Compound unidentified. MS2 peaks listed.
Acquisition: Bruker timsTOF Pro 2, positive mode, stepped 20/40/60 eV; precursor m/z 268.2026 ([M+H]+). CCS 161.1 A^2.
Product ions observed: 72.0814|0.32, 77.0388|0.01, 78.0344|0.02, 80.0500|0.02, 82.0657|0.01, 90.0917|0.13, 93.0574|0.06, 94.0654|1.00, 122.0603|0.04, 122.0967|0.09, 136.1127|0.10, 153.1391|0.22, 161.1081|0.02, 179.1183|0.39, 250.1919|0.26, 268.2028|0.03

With [M+H]+ as the ion type, we get M = 268.2026 - 1.0073 = 267.1953.
Tolerance 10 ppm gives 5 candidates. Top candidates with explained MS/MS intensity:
C7H25N9S -0.1 ppm, 0%
C11H26FN3O3 -1.9 ppm, 5%
C14H25N3O2 +2.4 ppm, 87%
C7H22FN9O +8.2 ppm, 25%
In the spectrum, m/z 153.1391 is attributed to C9H17N2+ from C14H25N3O2, which C7H22FN9O cannot reproduce.
Fragment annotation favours C14H25N3O2, with a +2.4 ppm error and RDBE of 4.
Product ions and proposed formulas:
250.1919 C14H24N3O+, loss of water (H2O)
179.1183 C10H15N2O+, loss of C4H11NO
153.1391 C9H17N2+, loss of C5H9NO2
94.0654 C6H8N+, loss of C8H18N2O2
72.0814 C4H10N+, loss of C10H16N2O2
It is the C14H25N3O2 compound drawn as CC(CCc1cccn1C)NC(=O)NCC(C)(C)O.
